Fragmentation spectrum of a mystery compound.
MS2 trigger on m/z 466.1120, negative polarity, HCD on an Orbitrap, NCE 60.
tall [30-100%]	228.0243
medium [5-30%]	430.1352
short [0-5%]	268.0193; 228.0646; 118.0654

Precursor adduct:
[M+Cl]-
Anyone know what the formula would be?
C20H19F6N3O
Structural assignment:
O=C(CN1CCN(c2ccccc2)CC1)Nc1cc(C(F)(F)F)cc(C(F)(F)F)c1
